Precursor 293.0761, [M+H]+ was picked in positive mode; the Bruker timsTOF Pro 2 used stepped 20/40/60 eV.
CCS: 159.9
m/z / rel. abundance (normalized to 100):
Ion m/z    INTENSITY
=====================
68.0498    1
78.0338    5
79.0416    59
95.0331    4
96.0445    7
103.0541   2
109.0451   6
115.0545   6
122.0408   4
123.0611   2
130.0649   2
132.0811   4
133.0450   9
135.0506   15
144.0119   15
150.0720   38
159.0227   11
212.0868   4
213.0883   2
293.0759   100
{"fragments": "150.0720 C9H9FN+; 144.0119 C5H6NO2S+; 133.0450 C9H6F+; 132.0811 C9H10N+; 115.0545 C9H7+; 109.0451 C7H6F+; 79.0416 C5H5N+; 78.0338 C5H4N+", "formula": "C14H13FN2O2S", "groups": "sulfonamide; benzene ring; pyridine; aryl fluoride", "smiles": "O=S(=O)(NC1(c2cccc(F)c2)CC1)c1cccnc1", "name": "N-[1-(3-fluorophenyl)cyclopropyl]pyridine-3-sulfonamide"}
